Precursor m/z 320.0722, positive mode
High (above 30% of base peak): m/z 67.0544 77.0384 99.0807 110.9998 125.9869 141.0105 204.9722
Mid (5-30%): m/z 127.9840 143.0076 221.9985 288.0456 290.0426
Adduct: [M+H]+
Neutral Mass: 319.0645
Formula: C13H18ClNO4S
Precursor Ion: C13H19ClNO4S+
Rdbe: 5
Smiles: COCC1CCC1NS(=O)(=O)c1cc(OC)ccc1Cl
Instrument: Bruker timsTOF Pro 2
Collision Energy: stepped 20/40/60 eV
Ccs: 164.8
